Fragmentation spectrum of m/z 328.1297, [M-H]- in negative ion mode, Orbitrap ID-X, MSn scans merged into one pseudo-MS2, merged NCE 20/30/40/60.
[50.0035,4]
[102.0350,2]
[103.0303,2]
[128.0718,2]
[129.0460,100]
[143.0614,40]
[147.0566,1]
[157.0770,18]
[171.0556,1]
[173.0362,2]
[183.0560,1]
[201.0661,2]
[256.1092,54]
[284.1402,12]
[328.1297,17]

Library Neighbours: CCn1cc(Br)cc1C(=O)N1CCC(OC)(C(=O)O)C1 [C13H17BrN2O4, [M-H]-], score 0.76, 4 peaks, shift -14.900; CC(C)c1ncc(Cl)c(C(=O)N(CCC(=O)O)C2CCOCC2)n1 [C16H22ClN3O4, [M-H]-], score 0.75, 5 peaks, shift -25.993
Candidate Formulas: C17H19N3O4 (-1.8 ppm), C18H20FN3S (+2.4 ppm), C16H22F2NO2P (+4.1 ppm); 23 CHNOPSFCl formulas within 5 ppm
Formula: C17H19N3O4
Precursor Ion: C17H18N3O4-
Smiles: O=C(O)CCN(C(=O)c1nccc2cccnc12)C1CCOCC1
